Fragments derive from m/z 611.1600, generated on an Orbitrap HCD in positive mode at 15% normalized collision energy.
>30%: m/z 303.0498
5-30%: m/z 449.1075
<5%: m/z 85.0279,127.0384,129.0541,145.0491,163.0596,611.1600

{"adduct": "[M+H]+", "formula": "C27H30O16", "smiles": "CC1OC(Oc2cc(O)c3c(=O)c(O)c(-c4ccc(O)cc4)oc3c2O)C(O)C(OC2OC(CO)C(O)C(O)C2O)C1O", "name": "Rhodiosin"}
